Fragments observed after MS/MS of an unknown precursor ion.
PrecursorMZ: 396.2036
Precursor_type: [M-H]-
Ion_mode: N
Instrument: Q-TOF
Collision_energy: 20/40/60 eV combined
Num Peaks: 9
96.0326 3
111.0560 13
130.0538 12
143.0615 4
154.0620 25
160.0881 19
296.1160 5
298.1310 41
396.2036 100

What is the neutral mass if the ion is [M-H]-? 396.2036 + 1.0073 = 397.2109 Da.
Of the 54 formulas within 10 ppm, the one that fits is C21H27N5O3 (-1.3 ppm, RDBE 11).
Annotated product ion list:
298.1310 C15H16N5O2-, loss of C6H10O
296.1160 C15H14N5O2-, loss of C6H12O
160.0881 C9H10N3-, loss of C12H16N2O3
154.0620 C6H8N3O2-, loss of C15H18N2O
143.0615 C9H7N2-, loss of C12H19N3O3
130.0538 C8H6N2-, loss of C13H20N3O3
111.0560 C5H7N2O-, loss of C16H19N3O2
Fragment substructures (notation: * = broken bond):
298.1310 *Oc1c(C(=O)NCCc2ccc3cn[nH]c3c2)c(C)nn1C
296.1160 *Oc1c(C(=O)NCCc2ccc3cn[nH]c3c2)c(C)nn1C
160.0881 *NCCc1ccc2cn[nH]c2c1
154.0620 *NC(=O)c1c(C)nn(C)c1O*
Hence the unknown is Cc1nn(C)c(OCC2CCCCO2)c1C(=O)NCCc1ccc2cn[nH]c2c1, corresponding to C21H27N5O3.
